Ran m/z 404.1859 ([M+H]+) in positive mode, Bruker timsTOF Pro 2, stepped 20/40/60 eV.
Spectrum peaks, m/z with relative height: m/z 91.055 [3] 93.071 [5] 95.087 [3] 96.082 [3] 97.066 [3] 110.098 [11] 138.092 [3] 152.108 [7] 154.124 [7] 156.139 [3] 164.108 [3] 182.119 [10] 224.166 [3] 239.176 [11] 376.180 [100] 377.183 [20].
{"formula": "C20H26ClN5O2", "groups": "amide; benzene ring; piperidine; aryl chloride", "smiles": "CCC(C(=O)N1CCCC2(CCOCC2)C1)n1nnc(-c2ccc(Cl)cc2)n1"}
